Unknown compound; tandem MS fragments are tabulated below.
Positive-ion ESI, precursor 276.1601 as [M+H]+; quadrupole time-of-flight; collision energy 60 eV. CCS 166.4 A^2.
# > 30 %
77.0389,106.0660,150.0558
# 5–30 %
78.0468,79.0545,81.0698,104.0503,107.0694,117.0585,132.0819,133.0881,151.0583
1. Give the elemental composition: C16H21NO3
2. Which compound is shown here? 1-(4-methylpentanoyl)-1,2,3,4-tetrahydroquinoline-5-carboxylic acid
3. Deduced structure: CC(C)CCC(=O)N1CCCc2c(C(=O)O)cccc21
